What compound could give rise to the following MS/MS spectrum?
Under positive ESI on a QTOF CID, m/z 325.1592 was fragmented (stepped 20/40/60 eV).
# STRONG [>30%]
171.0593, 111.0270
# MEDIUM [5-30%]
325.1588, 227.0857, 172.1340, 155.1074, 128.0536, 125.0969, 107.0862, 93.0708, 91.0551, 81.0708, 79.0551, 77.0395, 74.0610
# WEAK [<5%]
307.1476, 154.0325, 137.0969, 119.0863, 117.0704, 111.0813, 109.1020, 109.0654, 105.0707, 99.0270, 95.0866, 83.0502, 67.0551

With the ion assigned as [M+H]+, the free molecule has mass 325.1592 - 1.0073 = 324.1519.
With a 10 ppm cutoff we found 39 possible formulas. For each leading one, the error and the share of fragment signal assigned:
C16H24N2O3S +3.6 ppm, 100%
C10H25N6O2PS +6.8 ppm, 100%
C11H22F2N6OS -7.6 ppm, 93%
C9H21FN8O2S +8.3 ppm, 100%
Tie-break: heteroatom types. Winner C16H24N2O3S (+3.6 ppm, RDBE 6); runner-up C10H25N6O2PS needs more element kinds.
Fragment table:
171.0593 C7H11N2OS+, loss of C9H14O2
125.0969 C8H13O+, loss of C8H12N2O2S
111.0270 C6H7S+, loss of C10H18N2O3
81.0708 C6H9+, loss of C10H16N2O3S
74.0610 C3H8NO+, loss of C13H17NO2S
Which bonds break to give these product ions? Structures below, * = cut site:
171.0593 *NC(=O)NCCc1ccsc1
111.0270 *CCc1ccsc1
74.0610 *CCNC(*)=O
This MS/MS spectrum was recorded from O=C(NCCc1ccsc1)NC1CCOC2(CCOCC2)C1, which has the formula C16H24N2O3S.
